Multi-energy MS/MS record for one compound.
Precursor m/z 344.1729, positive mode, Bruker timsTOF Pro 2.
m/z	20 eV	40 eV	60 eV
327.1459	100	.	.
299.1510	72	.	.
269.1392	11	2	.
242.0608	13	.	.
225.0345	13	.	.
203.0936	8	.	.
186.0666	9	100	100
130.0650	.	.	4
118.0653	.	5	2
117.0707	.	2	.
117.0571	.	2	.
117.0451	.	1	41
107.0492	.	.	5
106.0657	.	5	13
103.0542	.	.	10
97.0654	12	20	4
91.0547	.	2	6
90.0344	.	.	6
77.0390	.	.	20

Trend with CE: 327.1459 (C17H19N4O3+) dominant early, 186.0666 (C10H8N3O+) dominant late.
1. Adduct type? [M+H]+
2. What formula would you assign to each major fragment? 327.1459 C17H19N4O3+; 299.1510 C16H19N4O2+; 269.1392 C15H17N4O+; 186.0666 C10H8N3O+; 106.0657 C7H8N+; 97.0654 C6H9O+; 77.0390 C6H5+
3. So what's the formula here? C17H21N5O3
4. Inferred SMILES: Cc1nn(-c2ccccc2)nc1C(=O)NCC1(C(N)=O)CCOCC1
